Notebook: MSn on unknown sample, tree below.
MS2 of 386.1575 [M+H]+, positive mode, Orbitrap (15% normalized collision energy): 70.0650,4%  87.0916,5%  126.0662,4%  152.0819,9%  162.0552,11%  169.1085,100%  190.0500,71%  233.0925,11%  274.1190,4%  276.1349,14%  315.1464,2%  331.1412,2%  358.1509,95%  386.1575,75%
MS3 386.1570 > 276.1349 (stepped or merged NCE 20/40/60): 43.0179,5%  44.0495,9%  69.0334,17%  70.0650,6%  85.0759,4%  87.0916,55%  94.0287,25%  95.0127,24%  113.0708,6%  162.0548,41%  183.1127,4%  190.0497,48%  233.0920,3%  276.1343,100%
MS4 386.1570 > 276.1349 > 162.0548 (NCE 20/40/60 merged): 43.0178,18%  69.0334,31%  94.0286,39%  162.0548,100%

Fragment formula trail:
C17H20N7O4+ -(C3H2N4O)-> C14H18N3O3+ -(C5H10N2O)-> C9H8NO2+
FORMULA	C17H19N7O4
SMILES	Cc1oc(-c2ccco2)nc1CC(=O)N1CCN(C(=O)Cn2cnnn2)CC1
